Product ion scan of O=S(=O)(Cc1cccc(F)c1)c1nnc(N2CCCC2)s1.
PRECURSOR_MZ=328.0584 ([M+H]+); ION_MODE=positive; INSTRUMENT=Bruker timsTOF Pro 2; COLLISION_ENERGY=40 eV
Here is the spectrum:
109.046 100 C7H6F+
97.077 13
102.038 12
114.038 8
264.097 6
83.029 5
222.050 3
